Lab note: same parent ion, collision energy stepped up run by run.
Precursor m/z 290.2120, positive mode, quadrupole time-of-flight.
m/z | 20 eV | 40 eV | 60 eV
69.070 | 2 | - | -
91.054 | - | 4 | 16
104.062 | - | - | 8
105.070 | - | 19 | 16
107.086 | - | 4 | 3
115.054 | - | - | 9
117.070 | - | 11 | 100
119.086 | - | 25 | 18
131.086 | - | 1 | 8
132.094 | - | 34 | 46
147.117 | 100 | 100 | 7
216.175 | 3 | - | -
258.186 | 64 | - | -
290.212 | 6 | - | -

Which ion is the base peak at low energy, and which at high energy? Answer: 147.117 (C11H15+) and 117.070 (C9H9+), respectively.
ADDUCT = [M+H]+
FORMULA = C18H27NO2
SMILES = COC1(CC(=O)NCc2ccc(C(C)(C)C)cc2)CCC1
NAME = N-[(4-tert-butylphenyl)methyl]-2-(1-methoxycyclobutyl)acetamide
